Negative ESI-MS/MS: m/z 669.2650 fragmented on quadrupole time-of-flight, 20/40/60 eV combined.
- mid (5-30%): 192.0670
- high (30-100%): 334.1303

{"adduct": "[2M-H]-", "neutral_mass": "335.1369", "formula": "C17H21NO6", "fragments": "334.1303 C17H20NO6-, 192.0670 C10H10NO3-", "smiles": "O=C(O)CC1(NC(=O)c2ccc3c(c2)OCCCO3)CCOCC1"}
